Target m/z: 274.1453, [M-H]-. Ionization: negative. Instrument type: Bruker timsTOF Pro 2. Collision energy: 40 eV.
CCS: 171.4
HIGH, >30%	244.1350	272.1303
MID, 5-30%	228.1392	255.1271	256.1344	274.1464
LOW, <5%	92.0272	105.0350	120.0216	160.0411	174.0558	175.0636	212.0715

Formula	C16H21NO3
Groups	amide, phenol, alcohol, benzene ring, piperidine
Smiles	O=C(c1ccc(O)c(CO)c1)N1CC2CCCC(C2)C1
